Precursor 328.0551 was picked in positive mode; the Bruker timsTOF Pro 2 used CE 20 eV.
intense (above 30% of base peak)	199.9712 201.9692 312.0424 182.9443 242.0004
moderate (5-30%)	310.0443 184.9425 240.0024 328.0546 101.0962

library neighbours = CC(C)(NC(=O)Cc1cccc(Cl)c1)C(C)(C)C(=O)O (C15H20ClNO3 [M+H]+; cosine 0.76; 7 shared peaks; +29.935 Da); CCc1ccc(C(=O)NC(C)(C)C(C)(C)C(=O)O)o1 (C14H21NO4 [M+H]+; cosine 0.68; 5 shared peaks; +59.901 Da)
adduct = [M+H]+
neutral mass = 327.0470
formula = C14H18BrNO3
smiles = CC(C)(NC(=O)c1ccccc1Br)C(C)(C)C(=O)O
